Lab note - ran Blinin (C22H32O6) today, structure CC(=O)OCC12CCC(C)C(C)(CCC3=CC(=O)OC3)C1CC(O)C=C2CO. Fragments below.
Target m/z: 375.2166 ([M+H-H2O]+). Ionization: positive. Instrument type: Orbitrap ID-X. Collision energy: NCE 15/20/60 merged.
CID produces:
  315.195[100] "C20H27O3+"
  297.185[36] "C20H25O2+"
  105.070[26] "C8H9+"
  91.054[21] "C7H7+"
  93.069[18] "C7H9+"
  79.054[15] "C6H7+"
  131.085[13] "C10H11+"
  67.054[13] "C5H7+"
  119.085[11] "C9H11+"
  95.085[10] "C7H11+"
  145.101[10] "C11H13+"
  81.069[10] "C6H9+"
